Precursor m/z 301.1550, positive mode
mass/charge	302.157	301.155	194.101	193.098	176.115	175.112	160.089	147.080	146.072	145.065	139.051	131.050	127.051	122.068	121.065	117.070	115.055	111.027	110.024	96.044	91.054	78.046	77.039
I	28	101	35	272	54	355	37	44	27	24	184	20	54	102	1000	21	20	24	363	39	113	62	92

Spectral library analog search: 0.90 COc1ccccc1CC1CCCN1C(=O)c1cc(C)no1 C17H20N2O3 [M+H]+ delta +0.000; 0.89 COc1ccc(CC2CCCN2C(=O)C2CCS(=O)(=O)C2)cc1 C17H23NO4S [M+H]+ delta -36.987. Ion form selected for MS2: [M+H]+. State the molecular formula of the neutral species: C17H20N2O3. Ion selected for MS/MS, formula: C17H21N2O3+. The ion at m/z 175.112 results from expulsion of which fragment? C5H6N2O2. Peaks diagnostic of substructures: 121.065 = methoxybenzyl; 91.054 = benzyl/tropylium; 77.039 = phenyl. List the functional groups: amide; methoxy; benzene ring; pyrrolidine. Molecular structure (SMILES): COc1ccc(CC2CCCN2C(=O)c2cc(C)on2)cc1. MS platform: Bruker timsTOF Pro 2. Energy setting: 20/40/60 eV combined. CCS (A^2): 166.9.
